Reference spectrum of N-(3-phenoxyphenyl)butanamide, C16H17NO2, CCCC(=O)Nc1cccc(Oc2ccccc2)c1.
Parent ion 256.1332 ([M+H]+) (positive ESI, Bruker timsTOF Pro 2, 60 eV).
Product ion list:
77.039=0.10|80.050=0.35
92.050=0.16|93.058=1.00
115.055=0.44|141.070=0.15
166.066=0.07|167.073=0.28
